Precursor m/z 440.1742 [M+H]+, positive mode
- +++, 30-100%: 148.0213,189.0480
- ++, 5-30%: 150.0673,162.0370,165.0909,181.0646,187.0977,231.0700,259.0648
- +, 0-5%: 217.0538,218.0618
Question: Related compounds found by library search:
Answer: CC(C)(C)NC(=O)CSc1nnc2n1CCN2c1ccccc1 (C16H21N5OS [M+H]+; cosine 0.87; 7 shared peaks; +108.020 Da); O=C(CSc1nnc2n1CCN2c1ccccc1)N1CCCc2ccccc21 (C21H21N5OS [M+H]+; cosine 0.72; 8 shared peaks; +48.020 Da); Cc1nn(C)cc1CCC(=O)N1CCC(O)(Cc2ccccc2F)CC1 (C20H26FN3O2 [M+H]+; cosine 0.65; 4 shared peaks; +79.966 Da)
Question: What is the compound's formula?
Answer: C22H25N5O3S
Question: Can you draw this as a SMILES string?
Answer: c1c(CCNC(=O)CSc2nnc3n2CCN3c2ccccc2)ccc(OC)c1OC
Question: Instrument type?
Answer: Orbitrap ID-X
Question: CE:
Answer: NCE 60%
